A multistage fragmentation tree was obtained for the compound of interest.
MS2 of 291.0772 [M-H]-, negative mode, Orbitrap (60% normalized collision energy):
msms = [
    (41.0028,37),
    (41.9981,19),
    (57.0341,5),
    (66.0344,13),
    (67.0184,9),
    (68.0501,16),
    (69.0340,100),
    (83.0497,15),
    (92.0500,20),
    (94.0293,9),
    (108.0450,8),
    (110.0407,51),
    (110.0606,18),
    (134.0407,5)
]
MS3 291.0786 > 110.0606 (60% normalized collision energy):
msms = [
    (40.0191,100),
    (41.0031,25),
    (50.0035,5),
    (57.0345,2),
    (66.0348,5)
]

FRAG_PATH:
C14H12FN2O4- -(C8H4FNO3)-> C6H8NO-
{"formula": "C14H13FN2O4", "smiles": "Cc1noc(C)c1CC(=O)Nc1ccc(F)c(C(=O)O)c1"}
